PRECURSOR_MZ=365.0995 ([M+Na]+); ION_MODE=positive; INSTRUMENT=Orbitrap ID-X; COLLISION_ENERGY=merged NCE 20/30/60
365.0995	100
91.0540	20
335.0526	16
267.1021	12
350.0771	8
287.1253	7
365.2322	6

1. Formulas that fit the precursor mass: C19H18O6 (-0.2 ppm), C11H20ClFN4O5 (-1.0 ppm), C12H16ClFN8O (-4.9 ppm); 43 CHNOPSFCl formulas within 5 ppm
2. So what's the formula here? C19H18O6
3. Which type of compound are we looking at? O-methylated flavonoids
4. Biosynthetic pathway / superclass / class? Shikimates and Phenylpropanoids / Flavonoids / Flavones
5. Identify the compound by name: Scutellarein tetramethyl ether
6. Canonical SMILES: COc1ccc(-c2cc(=O)c3c(OC)c(OC)c(OC)cc3o2)cc1
7. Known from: Orthosiphon grandiflorus, Orthosiphon aristatus, Citrus reticulata, among others
